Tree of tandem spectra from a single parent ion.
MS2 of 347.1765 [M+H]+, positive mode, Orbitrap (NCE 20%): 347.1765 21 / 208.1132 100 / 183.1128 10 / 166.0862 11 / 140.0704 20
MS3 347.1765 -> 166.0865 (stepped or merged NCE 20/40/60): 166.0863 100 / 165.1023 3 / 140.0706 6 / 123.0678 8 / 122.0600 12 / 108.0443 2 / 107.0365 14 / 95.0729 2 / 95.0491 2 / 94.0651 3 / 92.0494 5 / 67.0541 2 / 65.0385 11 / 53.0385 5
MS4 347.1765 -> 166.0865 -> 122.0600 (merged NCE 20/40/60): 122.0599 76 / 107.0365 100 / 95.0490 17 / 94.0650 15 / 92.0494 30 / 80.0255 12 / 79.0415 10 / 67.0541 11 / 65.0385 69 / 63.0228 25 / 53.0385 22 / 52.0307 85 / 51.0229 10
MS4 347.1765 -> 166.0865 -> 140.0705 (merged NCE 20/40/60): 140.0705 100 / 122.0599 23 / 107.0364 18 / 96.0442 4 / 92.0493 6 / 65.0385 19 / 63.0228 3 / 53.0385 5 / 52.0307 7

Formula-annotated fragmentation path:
C19H24FN2O3+ -(C10H12FNO)-> C9H12NO2+ -(C2H4O)-> C7H8NO+
C19H24FN2O3+ -(C10H12FNO)-> C9H12NO2+ -(C2H2)-> C7H10NO2+
Question: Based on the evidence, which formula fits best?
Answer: C19H23FN2O3
Question: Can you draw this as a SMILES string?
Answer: COc1cc(C)n(CCNC(=O)CCc2ccc(F)c(C)c2)c(=O)c1
